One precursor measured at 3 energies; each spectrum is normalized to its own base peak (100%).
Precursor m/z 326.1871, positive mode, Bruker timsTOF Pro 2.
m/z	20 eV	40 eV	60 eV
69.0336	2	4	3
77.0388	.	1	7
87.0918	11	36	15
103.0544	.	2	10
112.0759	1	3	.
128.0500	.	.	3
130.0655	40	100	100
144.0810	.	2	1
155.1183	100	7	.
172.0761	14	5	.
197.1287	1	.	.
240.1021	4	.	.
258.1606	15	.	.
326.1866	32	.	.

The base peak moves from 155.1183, C8H15N2O+, at the lowest energy to 130.0655, C9H8N+, at the highest.
ADDUCT: [M+H]+
FRAGMENTS: 258.1606 C15H20N3O+, 172.0761 C11H10NO+, 155.1183 C8H15N2O+, 130.0655 C9H8N+, 87.0918 C4H11N2+
FORMULA: C19H23N3O2
SMILES: C(=O)(C1CC1)N1CCN(C(=O)CCc2c[nH]c3ccccc23)CC1
